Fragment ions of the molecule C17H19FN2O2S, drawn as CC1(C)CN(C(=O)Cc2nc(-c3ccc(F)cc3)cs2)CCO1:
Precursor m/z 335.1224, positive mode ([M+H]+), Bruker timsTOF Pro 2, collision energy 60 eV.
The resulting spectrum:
109.045	3
116.108	2
152.010	100
165.017	2
192.029	8
220.024	6
